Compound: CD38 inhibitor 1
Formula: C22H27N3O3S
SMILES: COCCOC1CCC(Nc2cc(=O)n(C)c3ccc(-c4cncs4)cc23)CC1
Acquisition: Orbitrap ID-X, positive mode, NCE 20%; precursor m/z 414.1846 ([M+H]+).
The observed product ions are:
strong (>30%): 414.1850 [C22H28N3O3S+]
medium (5-30%): 81.0695 [C6H9+] 119.0850 258.0694 [C13H12N3OS+] 338.1323 [C19H20N3OS+]
weak (<5%): 59.0488 [C3H7O+]
